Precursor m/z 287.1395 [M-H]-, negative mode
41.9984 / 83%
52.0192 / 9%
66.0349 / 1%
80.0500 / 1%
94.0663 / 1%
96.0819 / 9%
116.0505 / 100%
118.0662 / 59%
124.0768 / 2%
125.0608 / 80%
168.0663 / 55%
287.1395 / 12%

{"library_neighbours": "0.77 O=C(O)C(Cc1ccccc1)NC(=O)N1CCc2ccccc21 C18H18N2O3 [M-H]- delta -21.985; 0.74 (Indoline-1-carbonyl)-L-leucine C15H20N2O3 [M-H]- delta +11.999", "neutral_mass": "288.1474", "candidate_formulas": "C12H24F3O2P (+0.6 ppm), C11H21ClN6O (+0.8 ppm), C16H20N2O3 (-2.1 ppm); 12 CHNOPSFCl formulas within 5 ppm", "formula": "C16H20N2O3", "fragments": "168.0663 C8H10NO3-; 125.0608 C7H9O2-; 118.0662 C8H8N-; 116.0505 C8H6N-; 96.0819 C6H10N-; 52.0192 C3H2N-; 41.9984 CNO-", "smiles": "O=C(NC1(C(=O)O)CCCCC1)N1CCc2ccccc21", "instrument": "Orbitrap ID-X, MSn scans merged into one pseudo-MS2", "collision_energy": "stepped or merged NCE 20/30/40/60"}
